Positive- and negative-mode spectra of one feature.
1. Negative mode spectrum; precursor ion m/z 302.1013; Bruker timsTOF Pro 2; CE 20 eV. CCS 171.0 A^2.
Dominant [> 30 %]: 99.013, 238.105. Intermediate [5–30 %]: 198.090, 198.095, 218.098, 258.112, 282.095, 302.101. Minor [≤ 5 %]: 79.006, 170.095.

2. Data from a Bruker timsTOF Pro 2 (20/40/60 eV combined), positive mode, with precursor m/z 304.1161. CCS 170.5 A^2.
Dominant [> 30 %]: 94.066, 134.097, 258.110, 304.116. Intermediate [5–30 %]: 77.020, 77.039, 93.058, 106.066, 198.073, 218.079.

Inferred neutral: 303.1086 from 302.1013 as [M-H]-; 303.1088 from 304.1161 as [M+H]+
{"formula": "C14H16F3NO3", "fragments": "from the [M-H]- precursor, 282.095 C14H14F2NO3-; 258.112 C13H15F3NO-; 238.105 C13H14F2NO-; 218.098 C13H13FNO-; 99.013 C4H2FNO-", "smiles": "CC(C)(C(=O)O)c1ccc(NC(=O)CCC(F)(F)F)cc1"}
